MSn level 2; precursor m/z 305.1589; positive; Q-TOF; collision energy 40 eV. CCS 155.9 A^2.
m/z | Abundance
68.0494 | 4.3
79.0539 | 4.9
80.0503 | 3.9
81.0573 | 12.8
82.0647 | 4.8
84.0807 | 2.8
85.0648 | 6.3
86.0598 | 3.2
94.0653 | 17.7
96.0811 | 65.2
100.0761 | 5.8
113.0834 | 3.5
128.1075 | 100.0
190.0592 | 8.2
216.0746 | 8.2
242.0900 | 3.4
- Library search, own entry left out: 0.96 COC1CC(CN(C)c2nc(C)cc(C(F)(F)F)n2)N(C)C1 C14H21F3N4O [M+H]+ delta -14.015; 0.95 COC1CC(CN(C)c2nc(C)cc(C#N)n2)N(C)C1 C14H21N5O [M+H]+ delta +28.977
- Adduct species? [M+H]+
- Candidate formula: C13H19F3N4O
- Annotate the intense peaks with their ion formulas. 216.0746 C9H9F3N3+; 190.0592 C7H7F3N3+; 128.1075 C7H14NO+; 100.0761 C5H10NO+; 96.0811 C6H10N+; 94.0653 C6H8N+; 85.0648 C5H9O+; 79.0539 C6H7+
- Structural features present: methoxy; tertiary amine; pyrrolidine; pyrimidine; trifluoromethyl
- Write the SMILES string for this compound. FC(F)(F)c1ccnc(N(C)CC2CC(OC)CN2C)n1
